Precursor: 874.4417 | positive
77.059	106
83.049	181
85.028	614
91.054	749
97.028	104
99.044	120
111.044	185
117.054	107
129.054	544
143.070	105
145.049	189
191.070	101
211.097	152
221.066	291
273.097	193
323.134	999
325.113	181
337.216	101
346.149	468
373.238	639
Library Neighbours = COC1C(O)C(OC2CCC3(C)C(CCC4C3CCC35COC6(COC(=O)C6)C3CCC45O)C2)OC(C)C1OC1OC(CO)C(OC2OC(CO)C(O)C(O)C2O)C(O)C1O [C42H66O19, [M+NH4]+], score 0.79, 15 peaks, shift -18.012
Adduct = [M+NH4]+
Neutral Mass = 856.4093
Formula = C42H64O18
Smiles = C=C1C(C2=CC(=O)OC2)CCC2(O)C1CC1C2CCC2CC(OC3OC(C)C(OC4OC(COC5OC(CO)C(O)C(O)C5O)C(O)C(O)C4O)C(OC)C3O)CCC21C
Main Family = Apocynaceae
Instrument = Orbitrap ID-X
Collision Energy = stepped or merged NCE 15/20/60
